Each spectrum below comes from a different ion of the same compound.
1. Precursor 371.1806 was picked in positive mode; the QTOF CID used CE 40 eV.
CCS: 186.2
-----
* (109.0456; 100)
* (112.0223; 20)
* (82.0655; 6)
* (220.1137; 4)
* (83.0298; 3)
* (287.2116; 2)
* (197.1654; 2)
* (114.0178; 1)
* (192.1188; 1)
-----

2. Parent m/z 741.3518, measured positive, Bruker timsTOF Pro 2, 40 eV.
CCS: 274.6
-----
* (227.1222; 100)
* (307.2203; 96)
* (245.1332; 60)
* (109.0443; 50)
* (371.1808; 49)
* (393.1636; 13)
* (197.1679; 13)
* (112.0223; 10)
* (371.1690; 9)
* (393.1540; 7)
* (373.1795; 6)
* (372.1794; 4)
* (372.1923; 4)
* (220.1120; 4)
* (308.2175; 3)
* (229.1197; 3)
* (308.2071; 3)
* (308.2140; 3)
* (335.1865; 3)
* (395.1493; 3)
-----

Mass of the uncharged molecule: 370.1733 from 371.1806 as [M+H]+; 370.1723 from 741.3518 as [2M+H]+.
1. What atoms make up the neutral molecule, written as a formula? C18H27FN2O3S
2. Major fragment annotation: from the [2M+H]+ precursor, 109.0443 C7H6F+
3. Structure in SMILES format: CC(C)C(C)NC(=O)C1CCN(S(=O)(=O)Cc2ccc(F)cc2)CC1
